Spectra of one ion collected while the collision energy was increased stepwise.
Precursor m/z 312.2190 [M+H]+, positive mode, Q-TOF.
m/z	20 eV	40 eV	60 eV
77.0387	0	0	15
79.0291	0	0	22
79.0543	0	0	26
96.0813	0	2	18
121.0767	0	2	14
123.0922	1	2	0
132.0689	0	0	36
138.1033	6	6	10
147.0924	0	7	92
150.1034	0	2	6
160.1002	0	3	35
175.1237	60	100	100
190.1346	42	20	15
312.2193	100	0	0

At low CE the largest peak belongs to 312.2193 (C18H26N5+); by high CE, 175.1237 (C11H15N2+) is largest.
Fragments: 190.1346 C11H16N3+, 175.1237 C11H15N2+, 160.1002 C10H12N2+, 147.0924 C9H11N2+, 132.0689 C8H8N2+, 121.0767 C7H9N2+, 79.0291 C4H3N2+
Formula: C18H25N5
Smiles: CC(C)c1nccc(N2CCCC2c2nc3c([nH]2)CCCC3)n1
